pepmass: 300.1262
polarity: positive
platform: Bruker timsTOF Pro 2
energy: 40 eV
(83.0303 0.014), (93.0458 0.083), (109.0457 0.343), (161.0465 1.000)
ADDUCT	[M+H]+
NEUTRAL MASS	299.1182
FORMULA	C15H14FN5O
PRECURSOR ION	C15H15FN5O+
FRAGMENTS	161.0465 C7H5N4O+; 109.0457 C7H6F+
GROUPS	urea, benzene ring, pyridine, aryl fluoride
SMILES	CN(Cc1ccccc1F)C(=O)Nc1nnc2ccccn12
